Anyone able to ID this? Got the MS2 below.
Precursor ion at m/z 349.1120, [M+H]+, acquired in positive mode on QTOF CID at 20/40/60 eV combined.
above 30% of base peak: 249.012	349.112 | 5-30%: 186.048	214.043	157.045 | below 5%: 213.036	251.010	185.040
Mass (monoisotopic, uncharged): 348.1041. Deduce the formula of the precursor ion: C18H19ClFN2O2+. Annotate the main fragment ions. 249.012 C13H7ClFO2+; 213.036 C13H6FO2+; 157.045 C11H6F+. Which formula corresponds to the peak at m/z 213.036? C13H6FO2+. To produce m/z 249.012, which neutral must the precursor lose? C5H12N2. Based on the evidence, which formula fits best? C18H18ClFN2O2. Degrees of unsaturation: 10. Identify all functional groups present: amide, primary amine, benzene ring, pyrrolidine, aryl fluoride, aryl chloride. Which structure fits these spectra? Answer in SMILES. NCC1CCN(C(=O)c2cc(Cl)ccc2Oc2ccc(F)cc2)C1.
